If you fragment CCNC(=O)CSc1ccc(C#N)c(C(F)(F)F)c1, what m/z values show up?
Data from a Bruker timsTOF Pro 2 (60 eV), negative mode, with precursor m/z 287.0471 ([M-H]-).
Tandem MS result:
100.020 ... 16 C7H2N-, 110.004 ... 15, 130.010 ... 48 C8HFN-, 146.007 ... 11 C8H4NS-, 150.017 ... 92 C8H2F2N-, 155.991 ... 22 C9H2NS-, 170.023 ... 100 C8H3F3N-, 173.982 ... 12 C9HFNS-, 175.998 ... 12 C9H3FNS-, 193.988 ... 26 C9H2F2NS-, 196.002 ... 10
CCS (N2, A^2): 158.9
